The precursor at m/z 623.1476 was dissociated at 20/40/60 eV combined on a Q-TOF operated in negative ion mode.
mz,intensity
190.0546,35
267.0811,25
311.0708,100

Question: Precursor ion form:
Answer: [2M-H]-
Question: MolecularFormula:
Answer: C13H16N2O5S
Question: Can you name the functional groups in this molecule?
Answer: carboxylic acid, sulfonamide, pyridine, pyrrolidine
Question: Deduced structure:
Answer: CC12COCC1CN(S(=O)(=O)c1ccc(C(=O)O)nc1)C2
